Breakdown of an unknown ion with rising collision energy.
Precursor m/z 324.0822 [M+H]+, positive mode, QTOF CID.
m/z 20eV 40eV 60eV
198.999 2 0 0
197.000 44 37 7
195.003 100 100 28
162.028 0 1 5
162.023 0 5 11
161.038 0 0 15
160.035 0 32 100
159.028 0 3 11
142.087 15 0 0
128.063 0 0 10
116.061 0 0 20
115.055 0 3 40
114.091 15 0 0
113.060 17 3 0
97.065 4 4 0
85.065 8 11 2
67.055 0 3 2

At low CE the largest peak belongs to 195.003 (C10H8ClS+); by high CE, 160.035 (C10H8S+) is largest.
{"formula": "C16H18ClNO2S", "smiles": "Cc1c(CNC(=O)C2CCOCC2)sc2ccc(Cl)cc12"}
